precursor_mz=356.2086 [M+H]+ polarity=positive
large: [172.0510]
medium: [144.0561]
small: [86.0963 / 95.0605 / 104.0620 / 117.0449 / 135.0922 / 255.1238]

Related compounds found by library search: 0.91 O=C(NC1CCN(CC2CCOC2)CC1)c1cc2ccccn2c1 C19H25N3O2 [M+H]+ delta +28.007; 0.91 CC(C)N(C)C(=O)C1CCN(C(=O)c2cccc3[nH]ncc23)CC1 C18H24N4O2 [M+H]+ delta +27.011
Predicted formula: C19H25N5O2
Write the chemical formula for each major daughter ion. 172.0510 C9H6N3O+; 144.0561 C8H6N3+
Which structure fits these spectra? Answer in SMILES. CC1CN(C2CCN(C(=O)c3ccc(-c4ncn[nH]4)cc3)CC2)CCO1
Which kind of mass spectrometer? Bruker timsTOF Pro 2
Energy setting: 40 eV
CCS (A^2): 186.8
